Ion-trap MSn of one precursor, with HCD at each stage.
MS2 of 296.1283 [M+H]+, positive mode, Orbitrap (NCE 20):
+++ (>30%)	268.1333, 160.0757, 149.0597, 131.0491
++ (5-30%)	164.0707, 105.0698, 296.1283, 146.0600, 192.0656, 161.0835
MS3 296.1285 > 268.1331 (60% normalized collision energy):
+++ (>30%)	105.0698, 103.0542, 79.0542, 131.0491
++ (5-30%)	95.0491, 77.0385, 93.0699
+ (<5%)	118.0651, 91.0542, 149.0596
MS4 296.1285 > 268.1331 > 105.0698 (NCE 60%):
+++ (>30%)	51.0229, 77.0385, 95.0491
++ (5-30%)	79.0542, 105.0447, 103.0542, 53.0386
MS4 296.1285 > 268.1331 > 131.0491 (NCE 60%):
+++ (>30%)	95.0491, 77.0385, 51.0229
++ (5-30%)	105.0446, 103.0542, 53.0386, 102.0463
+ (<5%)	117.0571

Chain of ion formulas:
C18H18NO3+ -(CO)-> C17H18NO2+ -(C9H9NO2)-> C8H9+
C18H18NO3+ -(CO)-> C17H18NO2+ -(C8H11NO)-> C9H7O+
Formula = C18H17NO3
Smiles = O=C(O)c1ccc(CCNC(=O)C2Cc3ccccc32)cc1
